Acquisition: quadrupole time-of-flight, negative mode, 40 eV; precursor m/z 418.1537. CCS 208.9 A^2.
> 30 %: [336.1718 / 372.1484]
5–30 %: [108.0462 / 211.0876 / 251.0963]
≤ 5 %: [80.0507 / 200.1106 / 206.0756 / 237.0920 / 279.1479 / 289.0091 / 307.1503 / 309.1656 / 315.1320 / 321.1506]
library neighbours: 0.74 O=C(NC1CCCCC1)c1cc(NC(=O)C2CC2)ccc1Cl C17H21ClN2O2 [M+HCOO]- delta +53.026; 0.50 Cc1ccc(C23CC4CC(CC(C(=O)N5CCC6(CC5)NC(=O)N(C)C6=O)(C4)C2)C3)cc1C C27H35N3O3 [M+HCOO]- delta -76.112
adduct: [M+HCOO]-
neutral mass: 373.1557
formula: C20H24ClN3O2
fragments: 372.1484 C20H23ClN3O2-, 336.1718 C20H22N3O2-, 251.0963 C13H16ClN2O-, 211.0876 C13H11N2O-, 108.0462 C6H6NO-
neutral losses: CH2O2 (formic acid from the adduct) to 372.1484
groups: amide; aniline nitrogen; benzene ring; pyridine; piperidine; aryl chloride
smiles: CC1CCCCN1C(=O)c1ccc(NCc2ccn(C)c(=O)c2)cc1Cl
